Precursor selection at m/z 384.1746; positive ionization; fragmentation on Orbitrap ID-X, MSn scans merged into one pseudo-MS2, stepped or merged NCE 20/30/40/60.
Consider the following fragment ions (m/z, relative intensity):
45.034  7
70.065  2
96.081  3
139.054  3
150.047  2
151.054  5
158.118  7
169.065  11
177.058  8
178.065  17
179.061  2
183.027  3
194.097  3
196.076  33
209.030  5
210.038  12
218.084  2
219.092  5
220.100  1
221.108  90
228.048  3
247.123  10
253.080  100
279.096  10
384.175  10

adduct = [M+H]+
candidate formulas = C29H21N (-0.2 ppm), C13H27ClFN7OS (+0.8 ppm), C21H25N3O2S (+1.5 ppm), C11H26FN9OS2 (-3.3 ppm), C18H23F2N3O4 (+4.3 ppm); 37 CHNOPSFCl formulas within 5 ppm
formula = C21H25N3O2S
fragments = 253.080 C15H13N2S+, 221.108 C15H13N2+, 178.065 C13H8N+
class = Dibenzothiazepines
smiles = OCCOCCN1CCN(C2=Nc3ccccc3Sc3ccccc32)CC1
name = quetiapine
